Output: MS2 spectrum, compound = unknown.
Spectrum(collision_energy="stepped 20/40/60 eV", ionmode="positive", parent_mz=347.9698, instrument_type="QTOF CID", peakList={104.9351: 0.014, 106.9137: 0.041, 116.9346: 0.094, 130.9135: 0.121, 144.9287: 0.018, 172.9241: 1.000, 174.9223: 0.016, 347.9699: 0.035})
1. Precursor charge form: [M+H]+
2. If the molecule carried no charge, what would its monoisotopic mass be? 346.9616
3. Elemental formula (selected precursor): C15H11BrNO2S+
4. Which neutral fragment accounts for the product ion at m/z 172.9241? C10H9NS
5. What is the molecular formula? C15H10BrNO2S
6. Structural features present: amide, benzene ring, furan, thiophene, aryl bromide
7. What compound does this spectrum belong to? 2-bromo-N-[2-(thiophen-2-yl)phenyl]furan-3-carboxamide
8. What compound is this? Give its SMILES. o1ccc(C(=O)Nc2ccccc2-c2cccs2)c1Br
